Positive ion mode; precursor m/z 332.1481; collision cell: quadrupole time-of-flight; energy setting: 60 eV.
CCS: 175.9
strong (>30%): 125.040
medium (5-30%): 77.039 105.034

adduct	[M+H]+
formula	C16H20F3NO3
precursor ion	C16H21F3NO3+
fragments	125.040 C7H6FO+
rdbe	6
groups	tertiary amine; benzene ring; morpholine; aryl fluoride
smiles	Fc1cc(CN2CCOC3(CCOCC3)C2)ccc1OC(F)F
